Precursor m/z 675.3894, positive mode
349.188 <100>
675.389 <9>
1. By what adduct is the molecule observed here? [2M+Na]+
2. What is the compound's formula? C20H26N2O2
3. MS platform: Bruker timsTOF Pro 2
4. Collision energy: stepped 20/40/60 eV
5. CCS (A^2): 272.4
